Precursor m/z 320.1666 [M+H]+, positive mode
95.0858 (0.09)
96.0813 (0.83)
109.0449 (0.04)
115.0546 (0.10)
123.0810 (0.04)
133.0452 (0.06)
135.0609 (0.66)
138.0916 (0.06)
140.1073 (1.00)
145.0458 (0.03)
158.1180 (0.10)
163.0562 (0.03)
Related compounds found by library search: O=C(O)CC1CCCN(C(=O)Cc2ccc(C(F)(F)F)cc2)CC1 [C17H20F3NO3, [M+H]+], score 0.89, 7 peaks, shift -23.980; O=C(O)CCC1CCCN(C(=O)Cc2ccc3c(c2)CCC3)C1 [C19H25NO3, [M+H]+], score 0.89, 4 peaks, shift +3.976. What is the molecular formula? C18H22FNO3. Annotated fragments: 158.1180 C8H16NO2+, 140.1073 C8H14NO+, 138.0916 C8H12NO+, 135.0609 C9H8F+, 133.0452 C9H6F+, 115.0546 C9H7+, 96.0813 C6H10N+, 95.0858 C7H11+. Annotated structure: c1cc(F)ccc1C=CCC(=O)N1CCCC(CCC(=O)O)C1. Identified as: 3-{1-[4-(4-fluorophenyl)but-3-enoyl]piperidin-3-yl}propanoic acid. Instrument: Bruker timsTOF Pro 2. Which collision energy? 40 eV. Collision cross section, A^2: 178.1.
